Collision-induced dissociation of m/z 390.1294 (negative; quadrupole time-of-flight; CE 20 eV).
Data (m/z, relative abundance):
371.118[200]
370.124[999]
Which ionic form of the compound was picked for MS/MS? [M-H]-
Neutral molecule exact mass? 391.1366
Neutral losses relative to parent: FH (hydrogen fluoride) to 370.124
Which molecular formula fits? C19H22FN3O3S
Calc. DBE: 10
Elucidated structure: Cc1[nH]c(C(=O)N2CC3(CCCC3)c3cccc(F)c32)c(C)c1S(N)(=O)=O
